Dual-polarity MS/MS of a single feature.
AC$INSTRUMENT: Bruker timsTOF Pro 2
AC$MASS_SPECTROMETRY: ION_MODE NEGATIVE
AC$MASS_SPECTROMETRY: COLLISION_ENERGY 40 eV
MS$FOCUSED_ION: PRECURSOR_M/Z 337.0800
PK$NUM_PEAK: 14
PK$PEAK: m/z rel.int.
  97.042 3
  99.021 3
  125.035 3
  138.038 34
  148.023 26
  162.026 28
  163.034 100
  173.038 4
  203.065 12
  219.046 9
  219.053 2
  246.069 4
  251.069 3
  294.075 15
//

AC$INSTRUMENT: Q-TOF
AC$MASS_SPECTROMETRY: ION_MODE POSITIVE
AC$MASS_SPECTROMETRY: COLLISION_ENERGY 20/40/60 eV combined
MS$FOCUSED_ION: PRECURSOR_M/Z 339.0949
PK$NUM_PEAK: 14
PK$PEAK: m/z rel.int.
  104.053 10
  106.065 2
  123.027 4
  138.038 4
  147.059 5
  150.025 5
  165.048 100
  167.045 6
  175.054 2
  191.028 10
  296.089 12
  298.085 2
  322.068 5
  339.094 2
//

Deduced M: 338.0873 from 337.0800 as [M-H]-, 338.0876 from 339.0949 as [M+H]+.
Molecular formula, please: C14H18N4O2S2. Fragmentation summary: from the [M-H]- precursor, 294.075 C13H16N3OS2-; 203.065 C11H11N2S-; 163.034 C8H7N2S-; 162.026 C8H6N2S-; 148.023 C8H6NS-. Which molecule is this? 2-(carbamoylamino)-N-(4-methyl-1,3-benzothiazol-2-yl)-4-(methylsulfanyl)butanamide. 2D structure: N(C(N)=O)C(CCSC)C(=O)Nc1nc2c(C)cccc2s1.
